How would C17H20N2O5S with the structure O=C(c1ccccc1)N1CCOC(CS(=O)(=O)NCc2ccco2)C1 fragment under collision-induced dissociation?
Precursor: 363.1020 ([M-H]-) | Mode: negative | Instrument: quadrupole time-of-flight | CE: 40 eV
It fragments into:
STRONG at m/z 160.0080; 121.0303.
MEDIUM at m/z 141.9974; 162.0564; 164.0703; 64.9691; 78.9847; 200.0726; 134.0608; 114.9856; 63.9615; 150.0534; 138.0558.
WEAK at m/z 174.0572; 146.0611.
Ion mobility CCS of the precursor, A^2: 192.5
